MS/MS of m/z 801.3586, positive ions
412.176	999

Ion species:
[2M+Na]+
What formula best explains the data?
C22H23N5O2
Instrument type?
Bruker timsTOF Pro 2
CE:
20 eV
CCS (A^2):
278.1
